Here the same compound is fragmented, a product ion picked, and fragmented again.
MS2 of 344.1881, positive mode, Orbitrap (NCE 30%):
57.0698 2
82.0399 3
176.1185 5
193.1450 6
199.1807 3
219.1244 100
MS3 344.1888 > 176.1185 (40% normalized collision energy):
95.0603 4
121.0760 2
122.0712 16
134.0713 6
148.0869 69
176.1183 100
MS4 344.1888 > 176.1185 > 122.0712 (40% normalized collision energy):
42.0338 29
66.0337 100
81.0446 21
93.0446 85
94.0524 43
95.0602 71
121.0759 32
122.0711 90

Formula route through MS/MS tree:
C18H23FN5O+ -(C8H9FN2O)-> C10H14N3+ -(C4H6)-> C6H8N3+
ADDUCT	[M+H]+
FORMULA	C18H22FN5O
SMILES	Cc1ccc(N2CCCC(NC(=O)NCc3cccc(F)c3)C2)nn1
